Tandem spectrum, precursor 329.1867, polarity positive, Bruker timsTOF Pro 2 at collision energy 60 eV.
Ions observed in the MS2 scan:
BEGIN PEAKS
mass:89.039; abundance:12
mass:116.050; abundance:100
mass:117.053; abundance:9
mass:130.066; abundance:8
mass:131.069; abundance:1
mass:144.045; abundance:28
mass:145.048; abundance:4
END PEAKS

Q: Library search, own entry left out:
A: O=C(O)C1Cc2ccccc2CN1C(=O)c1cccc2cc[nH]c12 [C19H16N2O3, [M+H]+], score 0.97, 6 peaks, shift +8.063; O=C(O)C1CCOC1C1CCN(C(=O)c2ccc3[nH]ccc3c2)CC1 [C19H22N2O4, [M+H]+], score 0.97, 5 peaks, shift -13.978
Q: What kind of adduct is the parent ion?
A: [M+H]+
Q: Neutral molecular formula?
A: C19H24N2O3
Q: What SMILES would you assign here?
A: O=C(c1cccc2cc[nH]c12)N1CCC(OCC2CCCO2)CC1
